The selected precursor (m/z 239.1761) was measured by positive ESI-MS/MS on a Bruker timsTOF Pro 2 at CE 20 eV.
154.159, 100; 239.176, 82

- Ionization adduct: [M+H-NH3]+
- Which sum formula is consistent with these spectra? C13H25N3O2
- Top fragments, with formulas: 154.159 C10H20N+
- In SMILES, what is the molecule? CCCC1CCCN(CCC(=O)NC(N)=O)CC1
